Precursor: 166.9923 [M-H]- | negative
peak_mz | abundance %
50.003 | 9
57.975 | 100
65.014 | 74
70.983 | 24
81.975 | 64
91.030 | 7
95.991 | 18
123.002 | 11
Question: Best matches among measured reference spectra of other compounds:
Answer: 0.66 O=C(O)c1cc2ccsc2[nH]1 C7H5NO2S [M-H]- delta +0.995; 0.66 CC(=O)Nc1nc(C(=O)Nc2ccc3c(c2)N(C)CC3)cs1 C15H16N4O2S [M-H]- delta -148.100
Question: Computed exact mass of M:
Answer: 167.9993
Question: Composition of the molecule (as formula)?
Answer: C6H4N2O2S
Question: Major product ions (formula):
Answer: 123.002 C5H3N2S-
Question: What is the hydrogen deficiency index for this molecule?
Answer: 6
Question: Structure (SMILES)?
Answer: c1sc2cncn2c1C(=O)O
Question: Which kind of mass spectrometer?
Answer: Orbitrap ID-X
Question: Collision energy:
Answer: NCE 60%
